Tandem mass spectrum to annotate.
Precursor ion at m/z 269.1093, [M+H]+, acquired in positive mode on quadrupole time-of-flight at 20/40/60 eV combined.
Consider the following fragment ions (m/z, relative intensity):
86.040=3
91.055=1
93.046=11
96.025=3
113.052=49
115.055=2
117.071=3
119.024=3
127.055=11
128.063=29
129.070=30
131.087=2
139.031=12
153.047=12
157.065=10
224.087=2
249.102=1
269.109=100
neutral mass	268.1012
fragments	153.047 C7H6FN2O+; 139.031 C6H4FN2O+; 113.052 C5H6FN2+
formula	C16H13FN2O
groups	amide; benzene ring; pyridine; aryl fluoride
smiles	O=C(Nc1ccc(F)nc1)C1C2Cc3ccccc3C21
